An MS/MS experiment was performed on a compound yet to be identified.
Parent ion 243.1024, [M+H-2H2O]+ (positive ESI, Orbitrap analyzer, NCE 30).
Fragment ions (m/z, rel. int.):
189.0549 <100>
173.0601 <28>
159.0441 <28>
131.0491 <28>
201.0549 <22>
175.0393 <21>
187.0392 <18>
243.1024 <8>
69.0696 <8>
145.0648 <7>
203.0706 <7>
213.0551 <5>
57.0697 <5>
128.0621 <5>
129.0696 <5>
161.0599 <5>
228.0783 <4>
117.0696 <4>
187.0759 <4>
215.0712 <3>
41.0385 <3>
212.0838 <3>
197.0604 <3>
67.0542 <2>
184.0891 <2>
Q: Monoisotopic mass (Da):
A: 278.1154
Q: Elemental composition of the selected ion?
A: C15H15O3+
Q: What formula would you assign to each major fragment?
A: 201.0549 C12H9O3+; 189.0549 C11H9O3+; 173.0601 C11H9O2+; 159.0441 C10H7O2+; 131.0491 C9H7O+
Q: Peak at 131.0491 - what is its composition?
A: C9H7O+
Q: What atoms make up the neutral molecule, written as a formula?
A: C15H18O5
Q: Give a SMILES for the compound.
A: COc1ccc2ccc(=O)oc2c1CC(O)C(C)(C)O
Q: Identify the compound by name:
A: Meranzin
